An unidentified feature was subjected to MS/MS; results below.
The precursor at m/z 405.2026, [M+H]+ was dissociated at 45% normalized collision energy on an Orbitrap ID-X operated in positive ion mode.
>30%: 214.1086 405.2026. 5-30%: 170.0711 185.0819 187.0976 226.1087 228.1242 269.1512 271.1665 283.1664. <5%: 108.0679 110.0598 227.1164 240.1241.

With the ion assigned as [M+H]+, the free molecule has mass 405.2026 - 1.0073 = 404.1953.
Mass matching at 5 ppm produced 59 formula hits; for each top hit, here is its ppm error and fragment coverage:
C17H25ClN10 +0.3 ppm, 99%
C18H29FN2O7 -1.4 ppm, 90%
C22H24N6O2 -1.9 ppm, 100%
C11H26F2N8O6 +2.4 ppm, 87%
C19H33FN2O2S2 -3.5 ppm, 90%
m/z 110.0598: C6H8NO+ (C22H24N6O2); unassigned (C17H25ClN10).
best_formula=C22H24N6O2 ppm_error=-1.9 rdbe=14
Explaining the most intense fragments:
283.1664 C15H19N6+, loss of C7H6O2
271.1665 C14H19N6+, loss of C8H6O2
269.1512 C14H17N6+, loss of C8H8O2
228.1242 C12H14N5+, loss of C10H11NO2
226.1087 C12H12N5+, loss of C10H13NO2
214.1086 C11H12N5+, loss of C11H13NO2
187.0976 C10H11N4+, loss of C12H14N2O2
185.0819 C10H9N4+, loss of C12H16N2O2
170.0711 C10H8N3+, loss of C12H17N3O2
The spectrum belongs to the C22H24N6O2 compound Cc1ccnc(Nc2ccc(N3CCN(C(=O)COc4ccccc4)CC3)nn2)c1.
